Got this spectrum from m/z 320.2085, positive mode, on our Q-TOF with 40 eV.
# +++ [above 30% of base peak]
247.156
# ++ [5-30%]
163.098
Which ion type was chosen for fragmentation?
[M+H]+
Calculate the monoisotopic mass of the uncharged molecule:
319.2008
From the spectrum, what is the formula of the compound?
C16H25N5O2
Connectivity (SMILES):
CN(C)C(=O)C1CCCN1c1nccc(NC2CCCOC2)n1
